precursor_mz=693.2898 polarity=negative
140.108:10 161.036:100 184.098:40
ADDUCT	[2M-H]-
FORMULA	C17H21N3O5
FRAGMENTS	184.098 C9H14NO3-; 161.036 C8H5N2O2-; 140.108 C8H14NO-
SMILES	CCCCC(NC(=O)CCn1c(=O)[nH]c(=O)c2ccccc21)C(=O)O
INSTRUMENT	Bruker timsTOF Pro 2
COLLISION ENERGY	60 eV
CCS	245.7
